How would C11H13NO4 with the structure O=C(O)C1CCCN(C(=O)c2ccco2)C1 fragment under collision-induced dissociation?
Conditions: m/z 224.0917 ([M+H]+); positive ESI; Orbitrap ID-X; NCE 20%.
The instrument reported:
94.065:178 95.013:684 112.076:77 128.071:22 138.055:86 156.066:96 174.076:21 178.086:244 206.081:999 224.092:326
